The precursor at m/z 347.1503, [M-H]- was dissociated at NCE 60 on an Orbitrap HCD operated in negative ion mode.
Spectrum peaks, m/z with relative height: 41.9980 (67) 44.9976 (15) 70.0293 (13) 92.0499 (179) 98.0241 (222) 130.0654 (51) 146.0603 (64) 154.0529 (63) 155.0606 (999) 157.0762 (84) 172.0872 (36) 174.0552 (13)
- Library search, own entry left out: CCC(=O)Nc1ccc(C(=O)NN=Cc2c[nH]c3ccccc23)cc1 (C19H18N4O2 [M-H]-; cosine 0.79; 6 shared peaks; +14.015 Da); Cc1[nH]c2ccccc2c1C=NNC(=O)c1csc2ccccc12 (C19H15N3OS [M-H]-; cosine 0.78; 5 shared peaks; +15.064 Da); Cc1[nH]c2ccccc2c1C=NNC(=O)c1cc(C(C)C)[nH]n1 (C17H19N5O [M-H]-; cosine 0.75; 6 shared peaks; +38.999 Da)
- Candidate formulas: C17H26F2O3S (+1.4 ppm), C10H18F2N10O2 (-1.9 ppm), C20H20N4O2 (-3.0 ppm), C11H27F2N4O2PS (+4.4 ppm); 34 CHNOPSFCl formulas within 5 ppm
- What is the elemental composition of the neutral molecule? C20H20N4O2
- Fragment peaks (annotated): 157.0762 C10H9N2-; 155.0606 C10H7N2-; 98.0241 C4H4NO2-; 92.0499 C6H6N-; 41.9980 CNO-
- Report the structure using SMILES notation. Cc1[nH]c2ccccc2c1C=NNC(=O)CCC(=O)Nc1ccccc1
